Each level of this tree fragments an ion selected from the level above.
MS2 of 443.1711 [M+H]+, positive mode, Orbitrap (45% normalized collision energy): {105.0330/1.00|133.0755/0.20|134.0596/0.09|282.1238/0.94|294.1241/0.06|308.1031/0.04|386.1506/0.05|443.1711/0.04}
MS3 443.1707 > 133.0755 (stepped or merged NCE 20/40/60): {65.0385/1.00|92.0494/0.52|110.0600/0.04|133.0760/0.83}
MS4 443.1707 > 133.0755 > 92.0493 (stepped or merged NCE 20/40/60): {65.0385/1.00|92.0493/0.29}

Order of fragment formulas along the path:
C25H23N4O4+ -(C17H14N2O4)-> C8H9N2+ -(C2H3N)-> C6H6N+
- Elemental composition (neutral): C25H22N4O4
- Write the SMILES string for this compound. COc1ccc(-n2c(C)nc3ccc(NC(=O)CNC(=O)c4ccccc4)cc3c2=O)cc1
